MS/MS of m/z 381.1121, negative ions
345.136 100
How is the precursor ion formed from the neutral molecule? [M+Cl]-. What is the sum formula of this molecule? C20H18N4O2. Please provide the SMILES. CNC(=O)c1cc2cc(NC(=O)Cc3c[nH]c4ccccc34)ccc2[nH]1. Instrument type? Orbitrap ID-X. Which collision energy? NCE 30.
